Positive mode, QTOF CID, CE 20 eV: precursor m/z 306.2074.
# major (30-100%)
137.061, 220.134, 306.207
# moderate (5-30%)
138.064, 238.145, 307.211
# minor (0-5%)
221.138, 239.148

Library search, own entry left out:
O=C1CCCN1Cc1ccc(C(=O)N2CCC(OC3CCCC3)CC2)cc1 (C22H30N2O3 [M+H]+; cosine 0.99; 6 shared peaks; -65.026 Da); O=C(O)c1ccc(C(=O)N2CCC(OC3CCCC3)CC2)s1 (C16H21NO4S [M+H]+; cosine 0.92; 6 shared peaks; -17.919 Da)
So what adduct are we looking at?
[M+H]+
MolecularFormula:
C18H27NO3
Identify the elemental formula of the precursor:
C18H28NO3+
Proposed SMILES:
CCCc1occc1C(=O)N1CCC(OC2CCCC2)CC1
So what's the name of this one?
4-(cyclopentyloxy)-1-(2-propylfuran-3-carbonyl)piperidine
